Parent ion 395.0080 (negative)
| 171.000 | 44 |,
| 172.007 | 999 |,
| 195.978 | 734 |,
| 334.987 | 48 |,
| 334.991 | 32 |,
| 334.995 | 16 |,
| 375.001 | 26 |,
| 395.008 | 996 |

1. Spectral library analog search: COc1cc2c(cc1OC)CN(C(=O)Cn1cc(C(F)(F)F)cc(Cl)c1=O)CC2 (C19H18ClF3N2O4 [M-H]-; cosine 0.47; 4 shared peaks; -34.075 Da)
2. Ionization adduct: [M-H]-
3. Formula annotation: C14H12ClF3N2O4S
4. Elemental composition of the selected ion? C14H11ClF3N2O4S-
5. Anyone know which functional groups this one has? sulfonamide; benzene ring; pyridine; trifluoromethyl; aryl chloride
6. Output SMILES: NS(=O)(=O)c1ccc(OCCn2cc(C(F)(F)F)cc(Cl)c2=O)cc1
7. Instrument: Bruker timsTOF Pro 2
8. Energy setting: 20 eV
9. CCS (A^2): 189.5
